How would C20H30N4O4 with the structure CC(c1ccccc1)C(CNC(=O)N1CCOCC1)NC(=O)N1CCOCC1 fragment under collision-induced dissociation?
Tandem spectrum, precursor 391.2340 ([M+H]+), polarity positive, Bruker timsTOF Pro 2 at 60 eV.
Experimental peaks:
Minor at m/z 105.0704 [C8H9+],131.0861 [C10H11+].
Intermediate at m/z 70.0660 [C4H8N+],91.0548 [C7H7+].
Dominant at m/z 70.0294 [C3H4NO+],88.0761 [C4H10NO+],114.0552 [C5H8NO2+].
